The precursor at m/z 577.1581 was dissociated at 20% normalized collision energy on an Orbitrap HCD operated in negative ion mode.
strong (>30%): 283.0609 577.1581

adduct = [M-H]-
neutral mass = 578.1636
formula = C27H30O14
fragments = 283.0609 C16H11O5-
rdbe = 13
np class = Shikimates and Phenylpropanoids; Flavonoids; Flavones
smiles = c1cc(-c2cc(=O)c3c(OC4OC(COC5OCC(O)C(O)C5O)C(O)C(O)C4O)cc(OC)cc3o2)ccc1O
name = Yuankanin
